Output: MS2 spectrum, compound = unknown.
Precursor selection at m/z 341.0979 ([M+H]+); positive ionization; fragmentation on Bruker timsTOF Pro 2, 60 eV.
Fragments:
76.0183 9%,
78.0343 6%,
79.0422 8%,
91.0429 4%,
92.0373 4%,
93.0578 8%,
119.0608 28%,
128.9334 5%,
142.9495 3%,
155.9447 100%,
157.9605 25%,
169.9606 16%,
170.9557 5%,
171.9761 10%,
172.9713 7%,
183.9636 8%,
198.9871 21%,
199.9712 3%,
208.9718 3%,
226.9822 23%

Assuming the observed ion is [M+H]+, M is 341.0979 - 1.0073 = 340.0906 Da.
The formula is C14H21BrN4O (+2.2 ppm, RDBE 6).
Fragment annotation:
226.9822 C8H8BrN2O+, loss of C6H14N2
198.9871 C7H8BrN2+, loss of C7H14N2O
183.9636 C6H5BrN2+, loss of C8H17N2O
169.9606 C6H5BrN+, loss of C8H17N3O
157.9605 C5H5BrN+, loss of C9H17N3O
155.9447 C5H3BrN+, loss of C9H19N3O
119.0608 C7H7N2+, loss of C7H15BrN2O
Assign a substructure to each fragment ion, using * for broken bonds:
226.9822 *C(=O)c1cc(Br)cnc1N(C)C
198.9871 *c1cc(Br)cnc1N(C)C
157.9605 *c1cc(Br)cnc1*
155.9447 *c1cc(Br)cnc1*
Solution: 5-bromo-3-(3,5-dimethylpiperazine-1-carbonyl)-N,N-dimethylpyridin-2-amine (C14H21BrN4O), SMILES Brc1cnc(N(C)C)c(C(=O)N2CC(C)NC(C)C2)c1.
